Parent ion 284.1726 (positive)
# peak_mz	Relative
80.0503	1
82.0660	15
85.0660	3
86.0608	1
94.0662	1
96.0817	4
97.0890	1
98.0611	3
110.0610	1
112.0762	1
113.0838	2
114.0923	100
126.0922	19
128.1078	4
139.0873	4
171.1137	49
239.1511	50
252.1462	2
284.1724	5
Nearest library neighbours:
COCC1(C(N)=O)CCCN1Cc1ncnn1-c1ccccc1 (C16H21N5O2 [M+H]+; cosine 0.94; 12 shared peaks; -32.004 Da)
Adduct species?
[M+H]+
Monoisotopic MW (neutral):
283.1644
Based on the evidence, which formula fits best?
C12H21N5O3
Substructures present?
amide; methoxy; tertiary amine; pyrrolidine
Proposed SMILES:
COCC1(C(N)=O)CCCN1Cc1nc(N(C)C)no1
Instrument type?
Bruker timsTOF Pro 2
CE:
20/40/60 eV combined
Collision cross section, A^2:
165.4
